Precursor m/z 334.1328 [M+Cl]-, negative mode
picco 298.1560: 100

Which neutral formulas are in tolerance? C17H21N3O2 (+0.1 ppm), C9H23ClFN7O (-0.9 ppm), C9H25N5O4S (+2.3 ppm); 11 CHNOPSFCl formulas within 5 ppm
Which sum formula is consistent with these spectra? C17H21N3O2
Candidate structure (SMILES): O=C(c1cccc2[nH]cnc12)N1CCOCC2(CCCC2)C1
Putative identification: 10-(1H-1,3-benzodiazole-4-carbonyl)-7-oxa-10-azaspiro[4.6]undecane
Instrument: Orbitrap ID-X
Which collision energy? NCE 20
